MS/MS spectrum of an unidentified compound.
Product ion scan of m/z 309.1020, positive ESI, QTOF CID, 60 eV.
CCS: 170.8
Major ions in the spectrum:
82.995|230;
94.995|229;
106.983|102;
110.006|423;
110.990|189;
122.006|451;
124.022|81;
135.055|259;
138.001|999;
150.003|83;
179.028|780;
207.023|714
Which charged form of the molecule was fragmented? [M+H]+. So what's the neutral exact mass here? 308.0943. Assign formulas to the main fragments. 207.023 C9H7N2O2S+; 179.028 C8H7N2OS+; 150.003 C7H4NOS+. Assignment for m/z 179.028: C8H7N2OS+. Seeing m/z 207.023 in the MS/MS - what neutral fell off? C4H10N2O. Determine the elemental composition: C13H16N4O3S. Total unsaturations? 8. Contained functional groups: amide; thiophene; pyrimidine. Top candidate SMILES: c1(C)c(C(=O)NCCNC(C)=O)sc2ncn(C)c(=O)c12.
